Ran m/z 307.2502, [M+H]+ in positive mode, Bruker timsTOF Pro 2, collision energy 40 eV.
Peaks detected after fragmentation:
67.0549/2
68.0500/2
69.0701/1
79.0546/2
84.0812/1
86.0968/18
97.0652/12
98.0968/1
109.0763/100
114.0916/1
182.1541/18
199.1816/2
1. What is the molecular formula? C17H30N4O
2. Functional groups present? secondary amine; tertiary amine; piperidine; pyrazole
3. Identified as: [(3,5-dimethyl-1H-pyrazol-4-yl)methyl]({[4-(piperidin-1-yl)oxan-4-yl]methyl})amine
4. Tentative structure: Cc1n[nH]c(C)c1CNCC1(N2CCCCC2)CCOCC1
